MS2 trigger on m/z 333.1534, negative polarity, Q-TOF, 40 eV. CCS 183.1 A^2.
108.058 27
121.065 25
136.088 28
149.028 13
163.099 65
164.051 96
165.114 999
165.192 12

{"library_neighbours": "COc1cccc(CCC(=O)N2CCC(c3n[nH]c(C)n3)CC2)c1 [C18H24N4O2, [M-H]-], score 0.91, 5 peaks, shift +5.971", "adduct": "[M-H]-", "neutral_mass": "334.1605", "candidate_formulas": "C17H20F2N4O (+0.5 ppm), C12H18N10O2 (-2.2 ppm), C15H25F2N2O2P (-4.5 ppm); 40 CHNOPSFCl formulas within 10 ppm", "formula": "C17H20F2N4O", "fragments": "165.114 C8H13N4-; 163.099 C8H11N4-", "smiles": "Cc1nc(C2CCN(C(=O)C(C)c3c(F)cccc3F)CC2)n[nH]1", "name": "2-(2,6-difluorophenyl)-1-[4-(5-methyl-1H-1,2,4-triazol-3-yl)piperidin-1-yl]propan-1-one"}
